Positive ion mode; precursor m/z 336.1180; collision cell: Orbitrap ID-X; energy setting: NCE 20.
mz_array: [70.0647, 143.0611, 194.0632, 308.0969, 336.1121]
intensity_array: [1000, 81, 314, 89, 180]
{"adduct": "[M+H]+", "neutral_mass": "335.1104", "precursor_ion": "C16H19FN3O2S+", "fragments": "194.0632 C10H12NOS+, 143.0611 C6H8FN2O+, 70.0647 C4H8N+", "diagnostic_ions": "70.0647 = pyrrolinium (proline/pyrrolidine immonium)", "formula": "C16H18FN3O2S", "rdbe": "9", "groups": "amide; pyrrolidine; thiophene; pyrimidine; aryl fluoride", "smiles": "CCc1ncnc(OC2CCN(C(=O)Cc3ccsc3)C2)c1F"}
